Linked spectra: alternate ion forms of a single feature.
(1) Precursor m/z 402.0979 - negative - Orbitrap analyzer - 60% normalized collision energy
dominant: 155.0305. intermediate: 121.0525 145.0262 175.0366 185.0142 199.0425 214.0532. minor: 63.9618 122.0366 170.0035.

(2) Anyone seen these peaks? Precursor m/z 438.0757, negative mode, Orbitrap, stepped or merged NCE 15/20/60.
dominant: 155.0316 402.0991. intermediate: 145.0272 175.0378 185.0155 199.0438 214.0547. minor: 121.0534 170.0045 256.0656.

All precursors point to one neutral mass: 403.1052 from 402.0979 as [M-H]-, 403.1063 from 438.0757 as [M+Cl]-.
formula: C18H20F3NO4S
fragments: from the [M-H]- precursor, 214.0532 C9H12NO3S-; 199.0425 C9H11O3S-; 185.0142 C7H7NO3S-; 145.0262 C7H4F3-; 63.9618 O2S-
smiles: C(O)(CNS(=O)(=O)c1ccc(OCC)c(C)c1)c1ccc(C(F)(F)F)cc1
